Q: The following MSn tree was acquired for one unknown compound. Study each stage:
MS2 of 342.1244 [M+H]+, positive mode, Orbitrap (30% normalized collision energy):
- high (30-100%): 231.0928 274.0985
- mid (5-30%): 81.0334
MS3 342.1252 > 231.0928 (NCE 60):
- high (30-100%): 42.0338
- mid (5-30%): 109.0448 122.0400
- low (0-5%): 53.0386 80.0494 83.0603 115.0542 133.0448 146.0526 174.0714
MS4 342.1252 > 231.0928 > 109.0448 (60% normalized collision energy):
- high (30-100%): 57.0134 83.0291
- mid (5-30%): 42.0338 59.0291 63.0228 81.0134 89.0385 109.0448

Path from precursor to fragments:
C18H17FN3O3+ -(C5H5NO2)-> C13H12FN2O+ -(C6H6N2O)-> C7H6F+
Question: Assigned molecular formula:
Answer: C18H16FN3O3
Question: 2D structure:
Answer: CN1C(=O)NC(c2ccc(F)cc2)C2=C1CN(Cc1ccco1)C2=O
